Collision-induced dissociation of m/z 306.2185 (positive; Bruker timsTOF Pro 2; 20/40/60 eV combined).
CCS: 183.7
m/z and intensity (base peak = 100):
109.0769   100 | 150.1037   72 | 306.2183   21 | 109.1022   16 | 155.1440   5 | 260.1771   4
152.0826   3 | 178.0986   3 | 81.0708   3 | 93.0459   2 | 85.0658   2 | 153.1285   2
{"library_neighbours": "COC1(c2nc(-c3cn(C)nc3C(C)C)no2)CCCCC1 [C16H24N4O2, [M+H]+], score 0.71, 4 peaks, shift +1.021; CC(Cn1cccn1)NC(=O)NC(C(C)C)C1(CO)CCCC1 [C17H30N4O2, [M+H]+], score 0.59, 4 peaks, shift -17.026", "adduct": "[M+H]+", "neutral_mass": "305.2103", "formula": "C17H27N3O2", "precursor_ion": "C17H28N3O2+", "smiles": "CCOC1CC(N(C)C(=O)c2ccnc(C)n2)C1(CC)CC"}
